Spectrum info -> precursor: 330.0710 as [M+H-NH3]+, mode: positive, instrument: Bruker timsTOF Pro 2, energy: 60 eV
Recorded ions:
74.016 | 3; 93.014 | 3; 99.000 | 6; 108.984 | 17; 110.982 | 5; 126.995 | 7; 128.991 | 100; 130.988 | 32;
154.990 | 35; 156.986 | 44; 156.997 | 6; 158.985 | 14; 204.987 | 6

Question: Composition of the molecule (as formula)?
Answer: C15H17ClF2N2O3
Question: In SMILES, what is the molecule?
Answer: CN(C(=O)c1cc(Cl)ccc1OC(F)F)C1(C(N)=O)CCCC1
